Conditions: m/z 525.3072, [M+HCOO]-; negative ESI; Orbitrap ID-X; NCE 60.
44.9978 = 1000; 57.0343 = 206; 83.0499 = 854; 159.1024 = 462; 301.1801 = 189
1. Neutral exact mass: 480.3087
2. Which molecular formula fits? C27H44O7
3. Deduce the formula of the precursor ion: C28H45O9-
4. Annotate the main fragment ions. 301.1801 C19H25O3-; 159.1024 C8H15O3-; 83.0499 C5H7O-; 57.0343 C3H5O-
5. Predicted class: Lipids and lipid-like molecules > Steroids and steroid derivatives > Bile acids, alcohols and derivatives
6. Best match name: 20-HYDROXYECDYSONE
7. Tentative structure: CC(C)(O)CCC(O)C(C)(O)C1CCC2(O)C3=CC(=O)C4CC(O)C(O)CC4(C)C3CCC12C
